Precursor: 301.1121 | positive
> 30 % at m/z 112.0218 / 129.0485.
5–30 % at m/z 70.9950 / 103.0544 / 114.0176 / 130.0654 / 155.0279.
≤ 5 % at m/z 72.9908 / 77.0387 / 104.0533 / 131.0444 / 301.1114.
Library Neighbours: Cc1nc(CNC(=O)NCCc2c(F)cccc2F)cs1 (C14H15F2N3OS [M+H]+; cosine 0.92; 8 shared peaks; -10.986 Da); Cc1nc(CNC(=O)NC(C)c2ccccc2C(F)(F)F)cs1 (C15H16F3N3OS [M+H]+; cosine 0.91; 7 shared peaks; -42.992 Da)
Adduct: [M+H]+
Formula: C15H16N4OS
Precursor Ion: C15H17N4OS+
Fragments: 155.0279 C6H7N2OS+, 129.0485 C5H9N2S+, 112.0218 C5H6NS+
Rdbe: 10
Smiles: Cc1nc(CNC(=O)NC(C)c2ccc(C#N)cc2)cs1
Name: 1-[1-(4-cyanophenyl)ethyl]-3-[(2-methyl-1,3-thiazol-4-yl)methyl]urea
Instrument: Bruker timsTOF Pro 2
Collision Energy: 20/40/60 eV combined
Ccs: 172.9
